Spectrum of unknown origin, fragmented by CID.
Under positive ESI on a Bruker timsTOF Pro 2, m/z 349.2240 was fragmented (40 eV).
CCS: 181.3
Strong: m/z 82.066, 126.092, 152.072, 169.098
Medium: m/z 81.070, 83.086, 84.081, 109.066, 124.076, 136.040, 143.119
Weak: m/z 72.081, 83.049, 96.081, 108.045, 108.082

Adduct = [M+H]+
Formula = C18H28N4O3
Smiles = NC(=O)CC1CCN(C(=O)NCC(c2ccco2)N2CCCC2)CC1
